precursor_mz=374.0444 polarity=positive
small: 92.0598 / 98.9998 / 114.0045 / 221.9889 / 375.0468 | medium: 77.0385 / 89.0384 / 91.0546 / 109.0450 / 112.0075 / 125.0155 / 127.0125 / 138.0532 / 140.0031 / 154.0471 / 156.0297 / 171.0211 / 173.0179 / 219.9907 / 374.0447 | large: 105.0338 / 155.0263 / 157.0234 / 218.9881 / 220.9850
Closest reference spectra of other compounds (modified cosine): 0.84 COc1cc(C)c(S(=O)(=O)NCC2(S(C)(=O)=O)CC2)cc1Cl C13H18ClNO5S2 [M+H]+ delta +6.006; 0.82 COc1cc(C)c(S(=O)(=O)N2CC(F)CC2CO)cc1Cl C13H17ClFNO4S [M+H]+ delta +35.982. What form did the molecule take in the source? [M+H]+. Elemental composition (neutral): C13H15ClF3NO4S. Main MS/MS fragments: 218.9881 C8H8ClO3S+, 155.0263 C8H8ClO+, 125.0155 C7H6Cl+, 105.0338 C7H5O+, 91.0546 C7H7+. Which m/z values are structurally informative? 125.0155 = chlorobenzyl; 77.0385 = phenyl. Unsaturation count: 5. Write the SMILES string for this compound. COc1cc(C)c(S(=O)(=O)N2CCC(O)(C(F)(F)F)C2)cc1Cl. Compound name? 1-(5-chloro-4-methoxy-2-methylbenzenesulfonyl)-3-(trifluoromethyl)pyrrolidin-3-ol. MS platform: Bruker timsTOF Pro 2. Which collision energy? 20/40/60 eV combined. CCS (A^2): 174.8.
